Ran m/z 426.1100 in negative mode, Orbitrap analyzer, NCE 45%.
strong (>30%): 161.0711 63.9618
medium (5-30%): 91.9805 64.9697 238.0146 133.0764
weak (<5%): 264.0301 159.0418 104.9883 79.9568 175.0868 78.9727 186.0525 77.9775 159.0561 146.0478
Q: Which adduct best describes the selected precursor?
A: [M-H]-
Q: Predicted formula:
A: C19H20F3N3O3S
Q: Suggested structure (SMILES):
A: Cc1nn(CCNS(=O)(=O)Cc2ccc(C(F)(F)F)cc2)c(C)c1-c1ccco1
